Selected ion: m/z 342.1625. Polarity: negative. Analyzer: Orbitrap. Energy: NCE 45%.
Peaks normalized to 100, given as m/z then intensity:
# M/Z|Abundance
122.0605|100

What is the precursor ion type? [M-H]-
What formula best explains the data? C19H22FN3O2
What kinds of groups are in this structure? amide, phenol, tertiary amine, aniline nitrogen, benzene ring, piperazine, aryl fluoride
Resolved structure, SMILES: Cc1ccc(O)c(NC(=O)CN2CCN(c3ccc(F)cc3)CC2)c1
